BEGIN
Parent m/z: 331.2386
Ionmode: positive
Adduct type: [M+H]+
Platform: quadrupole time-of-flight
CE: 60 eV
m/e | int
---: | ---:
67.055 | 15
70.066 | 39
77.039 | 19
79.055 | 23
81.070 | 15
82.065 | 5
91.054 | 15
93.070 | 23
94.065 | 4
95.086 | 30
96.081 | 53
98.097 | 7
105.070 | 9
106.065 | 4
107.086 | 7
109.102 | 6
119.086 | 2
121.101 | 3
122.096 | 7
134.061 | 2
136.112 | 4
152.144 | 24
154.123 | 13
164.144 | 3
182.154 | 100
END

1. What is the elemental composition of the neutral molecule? C20H30N2O2
2. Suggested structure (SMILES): C1COCCC1C1CCN(CCC(=O)N(C)c2ccccc2)CC1
